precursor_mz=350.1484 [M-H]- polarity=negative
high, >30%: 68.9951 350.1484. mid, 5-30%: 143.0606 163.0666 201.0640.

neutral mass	351.1558
formula	C18H20F3N3O
fragments	163.0666 C9H8FN2-, 143.0606 C9H7N2-, 68.9951 CF3-
groups	amide, benzene ring, pyrazole, trifluoromethyl
smiles	O=C(Cn1nc(C(F)(F)F)c2c1CCCC2)NCCc1ccccc1
instrument	Orbitrap ID-X
collision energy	stepped or merged NCE 20/60
